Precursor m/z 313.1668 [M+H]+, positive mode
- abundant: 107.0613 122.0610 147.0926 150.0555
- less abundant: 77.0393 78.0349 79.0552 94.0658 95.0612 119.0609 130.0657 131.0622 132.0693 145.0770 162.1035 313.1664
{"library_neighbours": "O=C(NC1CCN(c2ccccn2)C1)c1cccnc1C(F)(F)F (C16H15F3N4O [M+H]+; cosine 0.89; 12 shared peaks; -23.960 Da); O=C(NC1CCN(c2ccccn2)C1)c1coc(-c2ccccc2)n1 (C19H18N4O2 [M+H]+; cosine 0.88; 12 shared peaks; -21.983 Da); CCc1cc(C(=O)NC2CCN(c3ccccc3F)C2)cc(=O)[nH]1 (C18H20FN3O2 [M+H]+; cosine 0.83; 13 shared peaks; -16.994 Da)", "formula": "C17H20N4O2", "fragments": "150.0555 C8H8NO2+, 147.0926 C9H11N2+, 145.0770 C9H9N2+, 132.0693 C8H8N2+, 122.0610 C7H8NO+, 119.0609 C7H7N2+, 107.0613 C6H7N2+, 78.0349 C5H4N+", "groups": "amide; pyridine; pyrrolidine", "smiles": "CCc1cc(C(=O)NC2CCN(c3ccccn3)C2)cc(=O)[nH]1", "instrument": "Bruker timsTOF Pro 2", "collision_energy": "40 eV", "ccs": "182.4"}
